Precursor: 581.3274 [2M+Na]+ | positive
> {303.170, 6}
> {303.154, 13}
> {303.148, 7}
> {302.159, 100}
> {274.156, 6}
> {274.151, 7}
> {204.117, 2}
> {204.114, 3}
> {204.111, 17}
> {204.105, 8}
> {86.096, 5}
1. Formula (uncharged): C13H21N5O2
2. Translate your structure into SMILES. O=C(CC1(O)CCC1)N1CCCCC1Cc1nn[nH]n1
3. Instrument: Bruker timsTOF Pro 2
4. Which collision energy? stepped 20/40/60 eV
5. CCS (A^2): 232.9
